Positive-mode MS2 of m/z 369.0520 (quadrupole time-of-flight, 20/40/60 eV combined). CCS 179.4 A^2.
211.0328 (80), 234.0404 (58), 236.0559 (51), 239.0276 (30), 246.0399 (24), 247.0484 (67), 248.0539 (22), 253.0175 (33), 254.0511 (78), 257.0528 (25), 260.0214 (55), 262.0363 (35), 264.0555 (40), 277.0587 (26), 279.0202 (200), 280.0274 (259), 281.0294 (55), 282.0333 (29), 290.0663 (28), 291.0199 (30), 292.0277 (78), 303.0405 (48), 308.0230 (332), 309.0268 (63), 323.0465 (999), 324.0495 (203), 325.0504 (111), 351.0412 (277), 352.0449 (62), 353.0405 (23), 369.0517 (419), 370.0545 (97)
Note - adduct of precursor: [M+H]+. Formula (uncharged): C16H11F3N2O3S. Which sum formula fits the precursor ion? C16H12F3N2O3S+. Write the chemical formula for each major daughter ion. 351.0412 C16H10F3N2O2S+, 323.0465 C15H10F3N2OS+, 308.0230 C14H7F3N2OS+, 291.0199 C14H6F3N2S+, 254.0511 C14H10N2OS+, 247.0484 C13H6F3N2+. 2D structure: c1cc(-c2cc(C(F)(F)F)c(C#N)c(SCC(=O)O)n2)ccc1OC.
